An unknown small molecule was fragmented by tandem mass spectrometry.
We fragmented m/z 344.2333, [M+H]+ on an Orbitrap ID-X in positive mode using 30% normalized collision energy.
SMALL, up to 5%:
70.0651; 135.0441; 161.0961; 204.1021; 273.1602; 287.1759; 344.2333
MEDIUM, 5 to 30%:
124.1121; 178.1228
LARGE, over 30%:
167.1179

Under [M+H]+, neutral M equals 344.2333 - 1.0073 = 343.2260 Da.
Formula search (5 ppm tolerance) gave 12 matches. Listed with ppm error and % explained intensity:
C20H29N3O2 +0.1 ppm, 100%
C15H30ClN7 +2.6 ppm, 24%
C17H30FN3O3 -3.2 ppm, 92%
C13H26FN9O +4.6 ppm, 95%
C18H34NO3P -4.7 ppm, 24%
The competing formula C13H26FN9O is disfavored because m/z 204.1021, explained by C20H29N3O2 as C12H14NO2+, is not a subformula ion of it.
Assigned: C20H29N3O2; ppm error +0.1; rings + double bonds 8.
The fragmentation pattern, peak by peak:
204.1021 C12H14NO2+, loss of C8H16N2
178.1228 C11H16NO+, loss of C9H14N2O
167.1179 C9H15N2O+, loss of C11H15NO
161.0961 C11H13O+, loss of C9H17N3O
124.1121 C8H14N+, loss of C12H16N2O2
Formula C20H29N3O2 - structure COc1ccc(C2CCN(C(=O)NC3CCN(C4CC4)CC3)C2)cc1.
